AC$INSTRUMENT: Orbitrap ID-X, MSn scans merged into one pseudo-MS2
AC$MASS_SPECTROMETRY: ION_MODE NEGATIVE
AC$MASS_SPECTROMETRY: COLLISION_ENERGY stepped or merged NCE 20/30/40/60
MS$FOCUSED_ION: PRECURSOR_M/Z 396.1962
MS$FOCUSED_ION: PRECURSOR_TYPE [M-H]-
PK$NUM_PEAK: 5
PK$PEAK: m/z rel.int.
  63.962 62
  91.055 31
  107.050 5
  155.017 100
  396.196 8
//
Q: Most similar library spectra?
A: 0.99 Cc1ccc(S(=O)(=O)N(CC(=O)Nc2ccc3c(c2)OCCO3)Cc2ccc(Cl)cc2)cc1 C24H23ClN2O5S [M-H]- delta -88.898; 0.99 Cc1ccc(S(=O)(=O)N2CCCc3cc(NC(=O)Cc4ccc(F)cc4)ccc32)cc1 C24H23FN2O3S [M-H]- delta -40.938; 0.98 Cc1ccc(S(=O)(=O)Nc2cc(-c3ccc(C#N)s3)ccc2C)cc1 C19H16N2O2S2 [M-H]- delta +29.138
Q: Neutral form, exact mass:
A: 397.2035
Q: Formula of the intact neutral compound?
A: C19H31N3O4S
Q: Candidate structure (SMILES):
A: Cc1ccc(S(=O)(=O)NC(C(=O)NCC2(C)CCN(C)CC2)C(C)O)cc1
